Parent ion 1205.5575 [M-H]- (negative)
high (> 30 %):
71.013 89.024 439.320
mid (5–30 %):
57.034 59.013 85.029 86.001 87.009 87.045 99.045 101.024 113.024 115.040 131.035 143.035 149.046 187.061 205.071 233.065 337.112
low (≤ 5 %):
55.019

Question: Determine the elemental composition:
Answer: C57H90O27
Question: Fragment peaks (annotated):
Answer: 89.024 C3H5O3-; 85.029 C4H5O2-; 71.013 C3H3O2-
Question: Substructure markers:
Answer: 113.024 = hexuronic-acid or hexose ring fragment, 59.013 = acetate or sugar cross-ring ion
Question: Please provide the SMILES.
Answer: C1C2C3=CCC4C5(C)CC(O)C(OC6OC(CO)C(O)C(O)C6OC6OCC(O)C(O)C6O)C(C)(C(=O)O)C5CCC4(C)C3(C)CCC2(C(=O)OC2OCC(O)C(O)C2OC2OC(C)C(OC3OCC(O)C(O)C3O)C(O)C2O)CCC1(C)C
Question: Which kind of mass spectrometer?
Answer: Orbitrap ID-X, MSn scans merged into one pseudo-MS2
Question: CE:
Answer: stepped or merged NCE 20/40/45/60
